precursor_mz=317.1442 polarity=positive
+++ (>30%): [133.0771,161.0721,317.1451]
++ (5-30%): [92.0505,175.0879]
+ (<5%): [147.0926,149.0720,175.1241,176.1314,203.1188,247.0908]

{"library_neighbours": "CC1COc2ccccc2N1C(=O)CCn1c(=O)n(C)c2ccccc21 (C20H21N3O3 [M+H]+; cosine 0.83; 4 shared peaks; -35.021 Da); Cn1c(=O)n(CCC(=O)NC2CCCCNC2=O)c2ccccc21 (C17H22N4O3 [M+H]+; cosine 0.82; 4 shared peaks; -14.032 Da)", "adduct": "[M+H]+", "formula": "C16H20N4OS", "fragments": "175.1241 C11H15N2+, 175.0879 C10H11N2O+, 161.0721 C9H9N2O+, 133.0771 C8H9N2+, 92.0505 C6H6N+", "smiles": "CCc1nnsc1C(=O)N1c2ccccc2N(C)CCC1C", "instrument": "Bruker timsTOF Pro 2", "collision_energy": "stepped 20/40/60 eV"}
